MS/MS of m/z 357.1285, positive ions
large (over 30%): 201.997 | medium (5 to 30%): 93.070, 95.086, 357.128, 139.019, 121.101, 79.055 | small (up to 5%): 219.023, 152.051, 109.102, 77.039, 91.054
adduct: [M+H]+
candidate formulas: C16H21FN2O4S (+1.7 ppm), C11H25ClN6OS2 (-2.1 ppm), C9H18F2N8O3S (+6.1 ppm), C14H27Cl2N2O2P (+7.0 ppm), C12H23F2N4O2PS (-9.9 ppm); 100 CHNOPSFCl formulas within 10 ppm
formula: C16H21FN2O4S
smiles: C1COCCC12CCN(C(=O)c1ccc(S(N)(=O)=O)c(F)c1)C2C
instrument: Bruker timsTOF Pro 2
collision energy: 40 eV
ccs: 186.4
